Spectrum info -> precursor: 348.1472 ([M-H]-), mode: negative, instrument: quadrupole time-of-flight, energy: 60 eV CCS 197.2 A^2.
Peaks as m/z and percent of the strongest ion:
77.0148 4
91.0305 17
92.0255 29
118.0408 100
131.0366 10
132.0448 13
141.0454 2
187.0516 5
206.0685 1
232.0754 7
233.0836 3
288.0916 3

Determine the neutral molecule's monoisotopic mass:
349.1539
PRECURSOR_FORMULA:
C19H18N5O2-
Determine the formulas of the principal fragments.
132.0448 C8H6NO-; 131.0366 C6H3N4-; 118.0408 C6H4N3-
Which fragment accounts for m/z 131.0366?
C6H3N4-
Neutral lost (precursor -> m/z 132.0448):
C11H12N4O
Molecular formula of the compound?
C19H19N5O2
rdbe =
13
Which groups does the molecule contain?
amide; benzene ring; imidazole; pyrimidine
Structure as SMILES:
Cc1ccc(C(=O)NCC2CC2)cc1NC(=O)c1cn2cccnc2n1
